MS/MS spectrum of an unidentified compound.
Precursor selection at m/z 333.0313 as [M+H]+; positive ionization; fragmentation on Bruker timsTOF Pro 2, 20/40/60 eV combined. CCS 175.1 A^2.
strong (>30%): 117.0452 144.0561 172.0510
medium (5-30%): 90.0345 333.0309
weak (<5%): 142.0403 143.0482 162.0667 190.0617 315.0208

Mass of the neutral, [M+H]+ basis: 333.0313 - 1.0073 = 332.0240 Da
Accurate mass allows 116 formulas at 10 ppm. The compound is C15H10Cl2N4O (+2.6 ppm, 12 rings plus double bonds).
Assigned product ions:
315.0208 C15H9Cl2N4+, loss of water (H2O)
172.0510 C9H6N3O+, loss of C6H5Cl2N
144.0561 C8H6N3+, loss of C7H5Cl2NO
90.0345 C6H4N+, loss of C9H7Cl2N3O
Fragment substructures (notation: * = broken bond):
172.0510 *C(=O)c1cccc(-n2cccn2)n1
144.0561 *c1cccc(-n2cccn2)n1
The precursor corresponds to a C15H10Cl2N4O species with structure O=C(Nc1cc(Cl)ccc1Cl)c1cccc(-n2cccn2)n1.
